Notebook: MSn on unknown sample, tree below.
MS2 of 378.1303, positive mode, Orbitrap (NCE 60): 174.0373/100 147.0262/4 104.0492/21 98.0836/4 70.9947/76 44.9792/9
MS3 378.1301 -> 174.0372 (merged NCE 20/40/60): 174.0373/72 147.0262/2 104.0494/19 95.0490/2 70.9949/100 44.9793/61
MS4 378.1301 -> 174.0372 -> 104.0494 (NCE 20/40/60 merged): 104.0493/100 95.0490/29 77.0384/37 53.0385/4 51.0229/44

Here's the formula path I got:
C18H24N3O2S2+ -(C8H16N2O2S)-> C10H8NS+
1. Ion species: [M+H]+
2. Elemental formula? C18H23N3O2S2
3. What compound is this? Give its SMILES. C1CCN(S(=O)(=O)C2CC2)CCN1Cc1csc(-c2ccccc2)n1
4. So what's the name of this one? 1-(cyclopropanesulfonyl)-4-[(2-phenyl-1,3-thiazol-4-yl)methyl]-1,4-diazepane
